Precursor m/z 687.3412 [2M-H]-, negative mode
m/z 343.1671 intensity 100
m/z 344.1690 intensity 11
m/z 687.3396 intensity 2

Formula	C19H24N2O4
Instrument	Bruker timsTOF Pro 2
Collision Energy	20 eV
Ccs	262.6
